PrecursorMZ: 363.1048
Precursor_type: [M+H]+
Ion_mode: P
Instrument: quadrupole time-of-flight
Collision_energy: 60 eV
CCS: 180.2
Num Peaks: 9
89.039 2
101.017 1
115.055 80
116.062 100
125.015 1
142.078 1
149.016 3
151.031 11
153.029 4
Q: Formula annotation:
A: C17H19ClN4OS
Q: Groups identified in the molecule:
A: amide; aniline nitrogen; benzene ring; piperazine; aryl chloride
Q: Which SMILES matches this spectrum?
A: Cc1nsc(N2CCN(C(=O)C3(c4ccc(Cl)cc4)CC3)CC2)n1
